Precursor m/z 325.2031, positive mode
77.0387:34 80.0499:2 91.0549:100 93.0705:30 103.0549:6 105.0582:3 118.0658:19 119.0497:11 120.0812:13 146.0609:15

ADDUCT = [M+H]+
NEUTRAL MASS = 324.1950
CANDIDATE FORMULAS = C16H25FN4O2 (-1.0 ppm), C19H24N4O (+2.5 ppm), C18H29ClN2O (-3.1 ppm), C16H34ClO2P (-8.2 ppm), C17H34Cl2O (-8.8 ppm); 24 CHNOPSFCl formulas within 10 ppm
FORMULA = C19H24N4O
FRAGMENTS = 93.0705 C7H9+, 91.0549 C7H7+, 77.0387 C6H5+
SMILES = O=C(NCc1ccc(Cn2cccn2)cc1)NC(C1CC1)C1CC1
INSTRUMENT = Bruker timsTOF Pro 2
COLLISION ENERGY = 60 eV
CCS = 181.9
